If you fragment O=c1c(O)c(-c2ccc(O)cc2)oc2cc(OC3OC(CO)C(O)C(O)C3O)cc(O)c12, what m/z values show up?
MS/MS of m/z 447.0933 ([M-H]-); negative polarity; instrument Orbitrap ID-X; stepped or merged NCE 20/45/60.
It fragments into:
<mz_values>63.023 65.003 83.013 107.013 151.003 163.003 164.011 169.013 185.060 213.055 229.050 240.042 241.050 257.045 284.032 285.039 447.093</mz_values>
<intensity_values>0.06 0.03 0.07 0.20 0.75 0.03 0.06 0.16 0.03 0.08 0.06 0.02 0.04 0.31 0.68 1.00 0.66</intensity_values>
<ion>"C5H3-" "C4HO-" "C4H3O2-" "C6H3O2-" "C7H3O4-" "C8H3O4-" "C8H4O4-" "" "" "" "" "C14H8O4-" "C14H9O4-" "C14H9O5-" "C15H8O6-" "C15H9O6-" "C21H19O11-"</ion>
